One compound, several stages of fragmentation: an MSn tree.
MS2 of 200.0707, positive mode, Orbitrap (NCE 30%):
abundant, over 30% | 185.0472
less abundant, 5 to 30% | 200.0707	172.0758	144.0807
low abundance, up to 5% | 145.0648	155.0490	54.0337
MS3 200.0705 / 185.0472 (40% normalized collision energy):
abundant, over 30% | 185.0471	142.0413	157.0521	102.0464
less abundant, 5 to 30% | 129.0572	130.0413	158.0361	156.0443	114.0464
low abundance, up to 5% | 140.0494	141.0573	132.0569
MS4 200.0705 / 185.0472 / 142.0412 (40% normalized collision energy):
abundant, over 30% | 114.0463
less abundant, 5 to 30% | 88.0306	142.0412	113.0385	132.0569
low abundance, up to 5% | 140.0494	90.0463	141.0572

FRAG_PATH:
C12H10NO2+, minus CH3 gives C11H7NO2+, minus CHNO gives C10H6O+
Ion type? [M+H-H2O]+
Best-fit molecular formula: C12H11NO3
SMILES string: COc1ccccc1-c1c[nH]cc1C(=O)O
